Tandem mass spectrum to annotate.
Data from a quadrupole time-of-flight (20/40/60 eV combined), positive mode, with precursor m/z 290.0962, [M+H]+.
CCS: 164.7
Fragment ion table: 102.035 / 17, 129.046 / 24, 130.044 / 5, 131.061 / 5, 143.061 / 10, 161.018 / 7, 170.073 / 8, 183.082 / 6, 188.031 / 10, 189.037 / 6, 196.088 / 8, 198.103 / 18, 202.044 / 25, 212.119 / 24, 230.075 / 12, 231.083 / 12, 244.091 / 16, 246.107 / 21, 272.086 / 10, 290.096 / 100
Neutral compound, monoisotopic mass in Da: 289.0885
Formula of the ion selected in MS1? C14H16N3O2S+
Exercise: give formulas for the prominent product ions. 272.086 C14H14N3OS+, 246.107 C13H16N3S+, 244.091 C13H14N3S+, 230.075 C12H12N3S+, 202.044 C10H8N3S+, 198.103 C12H12N3+, 196.088 C12H10N3+, 129.046 C8H5N2+
Which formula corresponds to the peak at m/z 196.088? C12H10N3+
Identify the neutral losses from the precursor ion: H2O (water) to 272.086; CO2 (carbon dioxide) to 246.107; CH2O2 (formic acid (or H2O + CO)) to 244.091; C2H4O2 (acetic acid) to 230.075
Which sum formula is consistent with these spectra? C14H15N3O2S
Double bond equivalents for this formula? 9
Please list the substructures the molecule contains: carboxylic acid, thioether, benzene ring, pyrrolidine
Which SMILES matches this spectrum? O=C(O)CSc1nc2ccccc2nc1N1CCCC1
